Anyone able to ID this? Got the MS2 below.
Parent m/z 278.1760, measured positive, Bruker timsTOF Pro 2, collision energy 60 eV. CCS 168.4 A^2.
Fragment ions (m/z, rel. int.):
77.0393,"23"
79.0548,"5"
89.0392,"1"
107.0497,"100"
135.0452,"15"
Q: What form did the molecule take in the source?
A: [M+H]+
Q: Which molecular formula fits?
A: C16H23NO3
Q: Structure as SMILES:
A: CC(C)OC1CCCN(Cc2ccc(C(=O)O)cc2)C1
Q: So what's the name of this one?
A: 4-{[3-(propan-2-yloxy)piperidin-1-yl]methyl}benzoic acid
